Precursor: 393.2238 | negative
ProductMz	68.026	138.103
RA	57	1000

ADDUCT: [M+HCOO]-
FORMULA: C17H28N6O2
PRECURSOR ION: C18H29N6O4-
FRAGMENTS: 138.103 C7H12N3-; 68.026 C2H2N3-
SMILES: CC(C)(C)N1CC(NC(=O)N2CCC(Cn3cncn3)CC2)CC1=O
NAME: N-(1-tert-butyl-5-oxopyrrolidin-3-yl)-4-[(1H-1,2,4-triazol-1-yl)methyl]piperidine-1-carboxamide
INSTRUMENT: Bruker timsTOF Pro 2
COLLISION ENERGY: 60 eV
CCS: 198.9
